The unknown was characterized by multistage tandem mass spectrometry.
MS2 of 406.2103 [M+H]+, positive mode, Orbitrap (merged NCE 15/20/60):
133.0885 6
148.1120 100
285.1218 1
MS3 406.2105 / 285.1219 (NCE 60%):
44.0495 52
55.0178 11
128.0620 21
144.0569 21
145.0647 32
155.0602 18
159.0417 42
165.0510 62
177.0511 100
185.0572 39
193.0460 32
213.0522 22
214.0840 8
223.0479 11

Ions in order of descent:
C22H27F3N3O+, minus C8H11N gives C14H16F3N2O+
{"formula": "C22H26F3N3O", "smiles": "CC(NC(=O)C1CNCC1c1ccc(C(F)(F)F)cc1)c1ccc(N(C)C)cc1"}
